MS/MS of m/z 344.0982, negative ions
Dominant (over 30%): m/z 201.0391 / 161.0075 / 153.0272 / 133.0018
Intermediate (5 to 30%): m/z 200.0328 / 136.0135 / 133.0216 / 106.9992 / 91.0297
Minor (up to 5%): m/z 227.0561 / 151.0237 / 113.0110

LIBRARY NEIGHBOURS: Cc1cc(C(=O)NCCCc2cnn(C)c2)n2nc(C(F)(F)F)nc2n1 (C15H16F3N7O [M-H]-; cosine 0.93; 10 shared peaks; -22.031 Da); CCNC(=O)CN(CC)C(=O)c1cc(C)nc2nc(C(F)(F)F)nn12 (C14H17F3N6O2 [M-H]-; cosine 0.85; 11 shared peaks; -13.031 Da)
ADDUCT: [M-H]-
CANDIDATE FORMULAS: C9H24N5O3PS2 (-1.0 ppm), C13H14F3N5O3 (+1.7 ppm), C15H21ClFN3OS (-6.7 ppm), C10H18F3N5O3S (-8.0 ppm); 73 CHNOPSFCl formulas within 10 ppm
FORMULA: C13H14F3N5O3
FRAGMENTS: 201.0391 C7H4F3N4-
GROUPS: ester, amide, methoxy, pyrimidine, trifluoromethyl
NAME: methyl 2-methyl-2-{[5-methyl-2-(trifluoromethyl)-[1,2,4]triazolo[1,5-a]pyrimidin-7-yl]formamido}propanoate
SMILES: COC(=O)C(C)(C)NC(=O)c1cc(C)nc2nc(C(F)(F)F)nn12
INSTRUMENT: Bruker timsTOF Pro 2
COLLISION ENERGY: 60 eV
CCS: 178.5
